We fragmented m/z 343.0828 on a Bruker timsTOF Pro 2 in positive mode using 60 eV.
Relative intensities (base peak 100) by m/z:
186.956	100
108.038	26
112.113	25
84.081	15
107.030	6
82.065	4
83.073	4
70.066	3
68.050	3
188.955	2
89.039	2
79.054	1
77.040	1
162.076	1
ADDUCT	[M+H]+
FORMULA	C15H20BrFN2O
SMILES	CC(N)C1CCCN(C(=O)Cc2ccc(F)c(Br)c2)C1
NAME	1-[3-(1-aminoethyl)piperidin-1-yl]-2-(3-bromo-4-fluorophenyl)ethan-1-one
